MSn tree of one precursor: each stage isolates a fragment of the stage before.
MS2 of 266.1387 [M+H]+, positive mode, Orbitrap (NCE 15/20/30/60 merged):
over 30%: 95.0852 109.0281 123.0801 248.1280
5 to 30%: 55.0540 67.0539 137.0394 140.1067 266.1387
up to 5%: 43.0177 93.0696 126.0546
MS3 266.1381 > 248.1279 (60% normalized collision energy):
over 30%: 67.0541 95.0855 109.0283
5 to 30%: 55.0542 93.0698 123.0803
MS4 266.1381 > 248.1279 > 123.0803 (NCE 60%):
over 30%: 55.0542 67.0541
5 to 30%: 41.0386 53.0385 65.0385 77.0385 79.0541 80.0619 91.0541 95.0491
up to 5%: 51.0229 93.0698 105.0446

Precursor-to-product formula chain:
C14H20NO4+ -(H2O)-> C14H18NO3+ -(C6H7NO2)-> C8H11O+
Composition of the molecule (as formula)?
C14H19NO4
Candidate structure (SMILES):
Cc1occc1C(=O)NC1CCCCCC1C(=O)O
